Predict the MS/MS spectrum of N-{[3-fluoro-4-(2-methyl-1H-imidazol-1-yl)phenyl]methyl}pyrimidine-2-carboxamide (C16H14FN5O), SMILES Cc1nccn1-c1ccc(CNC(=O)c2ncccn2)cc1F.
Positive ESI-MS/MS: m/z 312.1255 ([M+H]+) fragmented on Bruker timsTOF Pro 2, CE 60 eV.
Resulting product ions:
81.0449 (137, C4H5N2+), 101.0389 (80), 107.0297 (35, C7H4F+), 108.0366 (33, C7H5F+), 109.0449 (72, C7H6F+), 122.0532 (52), 128.0498 (159), 134.0406 (36, C8H5FN+), 135.0491 (77, C8H6FN+), 136.0559 (52, C8H7FN+), 137.0636 (26), 148.0561 (999), 175.0674 (80, C10H8FN2+), 176.0747 (71, C10H9FN2+), 190.0905 (779, C11H11FN2+), 232.0886 (405, C12H11FN3O+)
Ion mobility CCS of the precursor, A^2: 178.4
